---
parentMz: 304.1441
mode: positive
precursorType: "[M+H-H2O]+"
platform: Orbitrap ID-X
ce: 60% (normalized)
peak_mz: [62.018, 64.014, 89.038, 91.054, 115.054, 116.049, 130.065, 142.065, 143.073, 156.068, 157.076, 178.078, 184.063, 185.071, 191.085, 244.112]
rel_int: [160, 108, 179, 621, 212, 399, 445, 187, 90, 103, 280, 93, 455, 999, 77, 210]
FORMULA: C19H19N3O2
SMILES: OC(CNCc1cccc(Oc2ncccn2)c1)c1ccccc1
NAME: 1-phenyl-2-{[3-(2-pyrimidinyloxy)benzyl]amino}ethanol
